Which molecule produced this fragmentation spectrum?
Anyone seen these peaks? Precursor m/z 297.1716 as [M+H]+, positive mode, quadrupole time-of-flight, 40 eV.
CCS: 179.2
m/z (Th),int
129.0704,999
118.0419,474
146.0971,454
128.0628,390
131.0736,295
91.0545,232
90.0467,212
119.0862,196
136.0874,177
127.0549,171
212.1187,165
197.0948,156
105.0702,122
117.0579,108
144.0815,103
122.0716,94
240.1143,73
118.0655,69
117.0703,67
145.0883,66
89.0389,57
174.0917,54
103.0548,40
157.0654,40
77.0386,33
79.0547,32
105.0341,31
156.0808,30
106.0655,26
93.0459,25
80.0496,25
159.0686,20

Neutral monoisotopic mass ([M+H]+): 297.1716 - 1.0073 = 296.1643 Da
Note: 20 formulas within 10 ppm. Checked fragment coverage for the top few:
C14H21FN4O2 -1.8 ppm, 87%
C17H20N4O +2.1 ppm, 94%
C10H17FN10 +7.3 ppm, 84%
C14H24N4OS -9.3 ppm, 86%
The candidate C17H20N4O wins on explained fragment intensity; error +2.1 ppm, RDBE 10.
Fragment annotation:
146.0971 C10H12N+, loss of C7H9N3O
131.0736 C9H9N+, loss of C8H12N3O
118.0419 C6H4N3+, loss of C11H17NO
91.0545 C7H7+, loss of C10H14N4O; benzyl/tropylium
90.0467 C7H6+, loss of C10H15N4O
The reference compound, Cc1ccnc(N(C)Cc2ccc(C(=O)NC3CC3)cc2)n1, has the formula C17H20N4O.
